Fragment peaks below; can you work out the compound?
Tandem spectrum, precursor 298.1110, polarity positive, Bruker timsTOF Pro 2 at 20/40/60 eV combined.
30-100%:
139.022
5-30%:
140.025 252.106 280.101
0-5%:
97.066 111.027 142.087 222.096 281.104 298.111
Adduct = [M+H]+
Neutral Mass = 297.1035
Neutral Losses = H2O (water) to 280.101, CH2O2 (formic acid (or H2O + CO)) to 252.106
Formula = C14H19NO4S
Rdbe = 6
Smiles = Cc1cc(C(=O)NCC2(C(=O)O)CCOCC2)sc1C
